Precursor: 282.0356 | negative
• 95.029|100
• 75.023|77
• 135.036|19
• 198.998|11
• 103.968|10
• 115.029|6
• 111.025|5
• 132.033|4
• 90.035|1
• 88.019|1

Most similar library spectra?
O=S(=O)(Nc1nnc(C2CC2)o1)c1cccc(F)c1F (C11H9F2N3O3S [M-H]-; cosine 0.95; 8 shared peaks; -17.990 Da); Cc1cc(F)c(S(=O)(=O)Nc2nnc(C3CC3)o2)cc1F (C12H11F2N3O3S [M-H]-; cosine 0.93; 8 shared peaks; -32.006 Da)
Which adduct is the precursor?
[M-H]-
What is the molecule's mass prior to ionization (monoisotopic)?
283.0427
Possible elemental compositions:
C11H10FN3O3S (+0.7 ppm), C7H13ClF3NO5 (-2.0 ppm), C8H8F3N3O5 (+4.5 ppm); 47 CHNOPSFCl formulas within 10 ppm
Formula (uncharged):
C11H10FN3O3S
Formula, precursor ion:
C11H9FN3O3S-
Top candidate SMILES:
O=S(=O)(Nc1nnc(C2CC2)o1)c1ccccc1F
So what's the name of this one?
N-(5-cyclopropyl-1,3,4-oxadiazol-2-yl)-2-fluorobenzene-1-sulfonamide
MS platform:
Bruker timsTOF Pro 2
Energy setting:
60 eV
CCS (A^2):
160.1
